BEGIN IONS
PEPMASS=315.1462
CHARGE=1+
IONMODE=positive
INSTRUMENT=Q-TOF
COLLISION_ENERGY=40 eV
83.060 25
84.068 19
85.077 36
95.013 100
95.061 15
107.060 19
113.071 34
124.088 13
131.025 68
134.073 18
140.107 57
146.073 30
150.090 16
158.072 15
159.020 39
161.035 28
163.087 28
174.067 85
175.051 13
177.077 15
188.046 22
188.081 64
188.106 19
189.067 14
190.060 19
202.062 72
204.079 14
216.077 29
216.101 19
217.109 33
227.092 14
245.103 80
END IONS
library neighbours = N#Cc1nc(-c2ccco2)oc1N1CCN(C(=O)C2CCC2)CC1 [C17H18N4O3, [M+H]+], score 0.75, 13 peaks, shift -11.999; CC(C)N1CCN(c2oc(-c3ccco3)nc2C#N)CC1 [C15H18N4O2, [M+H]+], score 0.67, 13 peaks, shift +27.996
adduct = [M+H]+
candidate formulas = C11H21F3N4OS (+0.3 ppm), C16H18N4O3 (+3.3 ppm), C14H15FN8 (-4.6 ppm), C12H22F3N2O2P (+5.8 ppm), C13H24F2O4S (+8.2 ppm); 40 CHNOPSFCl formulas within 10 ppm
formula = C16H18N4O3
smiles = c1ccoc1-c1nc(C#N)c(N2CCN(C(=O)C(C)C)CC2)o1
